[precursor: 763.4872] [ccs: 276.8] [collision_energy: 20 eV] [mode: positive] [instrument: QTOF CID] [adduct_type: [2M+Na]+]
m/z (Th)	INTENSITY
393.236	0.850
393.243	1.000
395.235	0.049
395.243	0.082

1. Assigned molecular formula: C20H30N6O
